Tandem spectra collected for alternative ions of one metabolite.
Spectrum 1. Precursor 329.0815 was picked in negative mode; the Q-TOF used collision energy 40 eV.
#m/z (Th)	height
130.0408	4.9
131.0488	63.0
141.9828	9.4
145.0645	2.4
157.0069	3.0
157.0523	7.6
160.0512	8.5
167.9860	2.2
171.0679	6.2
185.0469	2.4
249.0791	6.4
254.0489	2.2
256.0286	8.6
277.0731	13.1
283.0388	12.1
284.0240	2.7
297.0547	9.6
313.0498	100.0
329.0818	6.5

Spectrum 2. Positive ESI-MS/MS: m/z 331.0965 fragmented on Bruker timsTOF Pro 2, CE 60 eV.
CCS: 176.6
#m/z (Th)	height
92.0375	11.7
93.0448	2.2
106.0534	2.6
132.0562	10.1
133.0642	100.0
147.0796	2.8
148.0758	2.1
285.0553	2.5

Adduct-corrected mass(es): 330.0888 from 329.0815 as [M-H]-; 330.0892 from 331.0965 as [M+H]+.
Question: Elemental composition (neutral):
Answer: C16H15ClN4O2
Question: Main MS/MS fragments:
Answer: from the [M-H]- precursor, 313.0498 C15H10ClN4O2-, 297.0547 C15H10ClN4O-, 283.0388 C14H8ClN4O-, 277.0731 C15H9N4O2-, 160.0512 C8H6N3O-
Question: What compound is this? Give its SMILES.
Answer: COc1ccc(Cl)cc1N(C)C(=O)c1cnc2[nH]c(C)nc2c1
